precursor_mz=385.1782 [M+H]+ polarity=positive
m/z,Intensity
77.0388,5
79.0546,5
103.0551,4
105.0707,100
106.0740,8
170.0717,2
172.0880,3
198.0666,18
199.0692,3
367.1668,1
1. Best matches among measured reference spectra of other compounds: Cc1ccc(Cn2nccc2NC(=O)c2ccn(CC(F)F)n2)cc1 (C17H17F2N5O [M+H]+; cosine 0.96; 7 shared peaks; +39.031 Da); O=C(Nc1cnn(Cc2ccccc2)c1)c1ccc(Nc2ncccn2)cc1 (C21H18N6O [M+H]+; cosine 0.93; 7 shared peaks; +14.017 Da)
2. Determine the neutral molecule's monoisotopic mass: 384.1699
3. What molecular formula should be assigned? C22H20N6O
4. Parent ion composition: C22H21N6O+
5. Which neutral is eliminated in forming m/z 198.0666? C11H13N3
6. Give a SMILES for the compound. Cc1ccccc1Cn1ccc(NC(=O)c2ccc(Nc3ncccn3)cc2)n1
7. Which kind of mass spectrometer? Bruker timsTOF Pro 2
8. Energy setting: 40 eV
9. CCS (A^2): 202.3
